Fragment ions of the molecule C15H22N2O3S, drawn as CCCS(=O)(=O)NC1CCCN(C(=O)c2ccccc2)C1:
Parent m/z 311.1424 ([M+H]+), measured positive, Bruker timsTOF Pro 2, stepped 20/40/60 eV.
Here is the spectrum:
77.040 (29, C6H5+), 105.034 (100, C7H5O+), 188.107 (7, C12H14NO+), 311.143 (37, C15H23N2O3S+)
